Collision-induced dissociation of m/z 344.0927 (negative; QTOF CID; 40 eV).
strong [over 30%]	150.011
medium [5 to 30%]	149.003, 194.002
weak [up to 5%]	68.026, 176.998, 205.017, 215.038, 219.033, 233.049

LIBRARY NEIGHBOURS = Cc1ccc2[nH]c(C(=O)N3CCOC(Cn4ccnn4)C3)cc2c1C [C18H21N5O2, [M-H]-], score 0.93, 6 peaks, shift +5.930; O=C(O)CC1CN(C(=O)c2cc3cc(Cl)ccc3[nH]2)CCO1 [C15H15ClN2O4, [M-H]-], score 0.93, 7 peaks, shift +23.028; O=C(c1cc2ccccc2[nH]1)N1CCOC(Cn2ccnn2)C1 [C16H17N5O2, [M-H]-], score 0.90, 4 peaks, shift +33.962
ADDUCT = [M-H]-
FORMULA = C16H16ClN5O2
FRAGMENTS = 233.049 C12H10ClN2O-; 150.011 C8H5ClN-; 149.003 C8H4ClN-
GROUPS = amide, benzene ring, indole, morpholine, aryl chloride
SMILES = C1COC(Cn2ccnn2)CN1C(=O)c1cc2cc(Cl)ccc2[nH]1
